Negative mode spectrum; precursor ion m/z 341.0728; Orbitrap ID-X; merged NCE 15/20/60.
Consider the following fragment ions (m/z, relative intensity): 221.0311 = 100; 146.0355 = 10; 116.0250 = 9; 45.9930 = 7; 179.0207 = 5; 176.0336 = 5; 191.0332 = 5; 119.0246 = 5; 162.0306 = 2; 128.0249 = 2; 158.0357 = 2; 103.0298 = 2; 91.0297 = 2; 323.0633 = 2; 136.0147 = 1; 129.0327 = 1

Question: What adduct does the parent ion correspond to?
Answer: [M-H]-
Question: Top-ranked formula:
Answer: C12H14N4O8
Question: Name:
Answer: 2-NBDG
Question: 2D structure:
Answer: O=CC(Nc1ccc([N+](=O)[O-])c2nonc12)C(O)C(O)C(O)CO
